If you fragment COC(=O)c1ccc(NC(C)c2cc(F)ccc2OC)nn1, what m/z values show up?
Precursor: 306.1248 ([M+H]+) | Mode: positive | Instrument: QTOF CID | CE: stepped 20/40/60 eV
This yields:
77.039, 16 | 94.040, 3 | 97.045, 2 | 101.039, 2 | 103.055, 31 | 109.045, 9 | 122.036, 6 | 123.061, 4 | 133.065, 3 | 137.040, 3 | 138.048, 35 | 153.072, 100 | 154.062, 24 | 274.098, 2 | 306.125, 6
